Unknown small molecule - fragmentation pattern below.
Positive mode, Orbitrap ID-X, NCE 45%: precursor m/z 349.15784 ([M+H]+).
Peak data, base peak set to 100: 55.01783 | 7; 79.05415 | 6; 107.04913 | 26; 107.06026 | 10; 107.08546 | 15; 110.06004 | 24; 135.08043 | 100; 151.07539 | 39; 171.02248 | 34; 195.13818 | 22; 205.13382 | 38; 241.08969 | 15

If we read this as [M+H]+, the neutral should be 349.15784 - 1.0073 = 348.1506 Da.
Of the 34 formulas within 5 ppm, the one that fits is C18H24N2O3S (-0.6 ppm, RDBE 8).
Key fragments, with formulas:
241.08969 C12H17O3S+, loss of C6H8N2
171.02248 C6H7N2O2S+, loss of C12H18O
135.08043 C9H11O+, loss of C9H14N2O2S
107.08546 C8H11+, loss of C10H14N2O3S
107.06026 C6H7N2+, loss of C12H18O3S
Substructures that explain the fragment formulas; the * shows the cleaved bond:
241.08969 *S(=O)(=O)c1ccc(OCCC)c(C(C)C)c1
171.02248 *S(=O)(=O)NCc1ccccn1
107.06026 *NCc1ccccn1
Solution: 3-isopropyl-4-propoxy-N-(2-pyridinylmethyl)benzenesulfonamide (C18H24N2O3S), SMILES C(C)COc1ccc(S(=O)(=O)NCc2ccccn2)cc1C(C)C.
